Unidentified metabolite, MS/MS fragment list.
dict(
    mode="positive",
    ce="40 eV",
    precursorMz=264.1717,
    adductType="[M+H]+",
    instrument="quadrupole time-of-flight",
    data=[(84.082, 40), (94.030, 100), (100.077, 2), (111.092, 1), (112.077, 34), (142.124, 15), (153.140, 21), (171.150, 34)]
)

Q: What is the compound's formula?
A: C14H21N3O2
Q: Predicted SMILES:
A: CCCNC(=O)C1CCCN(C(=O)c2cc[nH]c2)C1
Q: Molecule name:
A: N-propyl-1-(1H-pyrrole-3-carbonyl)piperidine-3-carboxamide
